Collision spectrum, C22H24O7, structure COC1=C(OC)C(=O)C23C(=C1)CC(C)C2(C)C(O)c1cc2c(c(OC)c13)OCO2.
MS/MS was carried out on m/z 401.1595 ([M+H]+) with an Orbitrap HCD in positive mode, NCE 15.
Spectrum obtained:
313.107 25 C18H17O5+
341.102 999 C19H17O6+
355.154 258 C21H23O5+
383.149 506 C22H23O6+
